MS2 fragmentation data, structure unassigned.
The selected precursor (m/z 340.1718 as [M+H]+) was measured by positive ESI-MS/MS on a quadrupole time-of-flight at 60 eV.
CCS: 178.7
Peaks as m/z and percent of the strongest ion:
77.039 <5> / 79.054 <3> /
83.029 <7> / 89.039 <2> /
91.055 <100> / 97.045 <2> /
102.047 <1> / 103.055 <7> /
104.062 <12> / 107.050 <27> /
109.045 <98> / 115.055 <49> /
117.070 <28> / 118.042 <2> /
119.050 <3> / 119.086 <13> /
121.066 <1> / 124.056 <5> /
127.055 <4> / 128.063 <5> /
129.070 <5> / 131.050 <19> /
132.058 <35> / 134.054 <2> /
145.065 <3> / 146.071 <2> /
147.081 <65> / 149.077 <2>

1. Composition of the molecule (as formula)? C21H22FNO2
2. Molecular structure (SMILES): COc1cccc2c1CCC2NC(=O)C1(Cc2ccccc2F)CC1
